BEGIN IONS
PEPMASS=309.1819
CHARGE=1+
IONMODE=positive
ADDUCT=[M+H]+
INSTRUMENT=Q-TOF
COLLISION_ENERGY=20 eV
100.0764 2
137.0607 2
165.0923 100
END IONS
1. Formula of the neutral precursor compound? C16H24N2O4
2. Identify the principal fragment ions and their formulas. 165.0923 C10H13O2+
3. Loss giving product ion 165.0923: C6H12N2O2
4. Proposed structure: CCOc1cc(CNC(=O)C2NCCOC2C)ccc1OC
